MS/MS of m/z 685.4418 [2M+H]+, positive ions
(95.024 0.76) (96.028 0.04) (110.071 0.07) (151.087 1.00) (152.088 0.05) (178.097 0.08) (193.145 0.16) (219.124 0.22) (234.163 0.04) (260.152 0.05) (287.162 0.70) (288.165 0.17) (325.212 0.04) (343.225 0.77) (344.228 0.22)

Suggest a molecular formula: C18H26N6O. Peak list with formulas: 343.225 C18H27N6O+, 287.162 C14H19N6O+, 219.124 C11H15N4O+, 193.145 C10H17N4+, 178.097 C9H12N3O+, 151.087 C8H11N2O+, 110.071 C5H8N3+, 95.024 C4H3N2O+. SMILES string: N1(C(=O)c2cnn(C(C)(C)C)c2)CCC(Nc2ccc(C)nn2)CC1. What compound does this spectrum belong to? N-[1-(1-tert-butyl-1H-pyrazole-4-carbonyl)piperidin-4-yl]-6-methylpyridazin-3-amine. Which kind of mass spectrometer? Bruker timsTOF Pro 2. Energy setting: 60 eV. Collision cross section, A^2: 269.3.
